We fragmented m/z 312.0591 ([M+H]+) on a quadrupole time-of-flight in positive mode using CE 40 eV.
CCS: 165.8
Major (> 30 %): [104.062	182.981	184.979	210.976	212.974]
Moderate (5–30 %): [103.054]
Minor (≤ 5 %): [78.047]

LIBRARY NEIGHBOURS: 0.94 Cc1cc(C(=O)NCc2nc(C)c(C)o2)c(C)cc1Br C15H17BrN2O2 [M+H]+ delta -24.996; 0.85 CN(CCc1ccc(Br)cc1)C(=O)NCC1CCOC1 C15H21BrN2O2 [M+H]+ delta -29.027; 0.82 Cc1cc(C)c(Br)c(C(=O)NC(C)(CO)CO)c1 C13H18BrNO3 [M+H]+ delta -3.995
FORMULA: C14H18BrNO2
FRAGMENTS: 210.976 C9H8BrO+; 182.981 C8H8Br+; 104.062 C8H8+; 103.054 C8H7+
SMILES: Cc1cc(C(=O)NCC2(O)CCC2)c(C)cc1Br
